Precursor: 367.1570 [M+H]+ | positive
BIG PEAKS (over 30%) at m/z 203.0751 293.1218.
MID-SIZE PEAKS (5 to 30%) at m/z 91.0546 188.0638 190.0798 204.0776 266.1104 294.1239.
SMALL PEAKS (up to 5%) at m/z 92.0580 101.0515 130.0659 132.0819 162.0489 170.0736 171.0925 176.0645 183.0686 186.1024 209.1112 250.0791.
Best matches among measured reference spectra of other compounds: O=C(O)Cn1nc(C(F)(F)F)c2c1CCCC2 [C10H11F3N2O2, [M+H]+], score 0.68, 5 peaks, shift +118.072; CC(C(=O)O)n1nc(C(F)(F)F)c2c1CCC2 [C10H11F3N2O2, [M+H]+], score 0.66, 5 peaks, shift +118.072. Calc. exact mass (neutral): 366.1503. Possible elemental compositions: C17H20F2N4O3 (-1.7 ppm), C12H23F5N4OS (-4.2 ppm), C10H23ClN10OS (+8.7 ppm); 90 CHNOPSFCl formulas within 10 ppm. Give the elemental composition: C17H20F2N4O3. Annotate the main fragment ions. 293.1218 C14H15F2N4O+; 203.0751 C7H9F2N4O+; 190.0798 C7H10F2N3O+; 188.0638 C7H8F2N3O+; 91.0546 C7H7+. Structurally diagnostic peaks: 91.0546 = benzyl/tropylium. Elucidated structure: CCOC(C(=O)N1CCn2c(nn(CC(F)F)c2=O)C1)c1ccccc1. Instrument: Bruker timsTOF Pro 2. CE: 40 eV. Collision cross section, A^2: 180.5.
